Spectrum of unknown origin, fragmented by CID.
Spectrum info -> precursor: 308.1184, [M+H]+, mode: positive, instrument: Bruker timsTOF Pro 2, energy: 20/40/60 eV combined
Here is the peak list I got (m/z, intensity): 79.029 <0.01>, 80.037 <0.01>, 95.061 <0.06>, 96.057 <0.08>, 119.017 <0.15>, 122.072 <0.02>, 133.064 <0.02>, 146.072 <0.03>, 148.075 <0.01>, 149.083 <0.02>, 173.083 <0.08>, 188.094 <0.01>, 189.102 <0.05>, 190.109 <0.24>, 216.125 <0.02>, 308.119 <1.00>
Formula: C13H17N5O2S
Smiles: Cc1nn(C2CCS(=O)(=O)C2)c(C)c1Nc1ncccn1
